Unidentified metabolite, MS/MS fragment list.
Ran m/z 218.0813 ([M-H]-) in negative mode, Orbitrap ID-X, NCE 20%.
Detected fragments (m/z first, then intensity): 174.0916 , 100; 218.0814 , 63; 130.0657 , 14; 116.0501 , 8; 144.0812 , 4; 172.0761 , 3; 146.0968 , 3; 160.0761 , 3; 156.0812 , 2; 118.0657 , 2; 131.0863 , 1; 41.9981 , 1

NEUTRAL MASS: 219.0895
FRAGMENTS: 174.0916 C11H12NO-, 172.0761 C11H10NO-, 144.0812 C10H10N-, 130.0657 C9H8N-, 116.0501 C8H6N-
FORMULA: C12H13NO3
SMILES: C1(=O)CCCc2ccccc2N1CC(=O)O
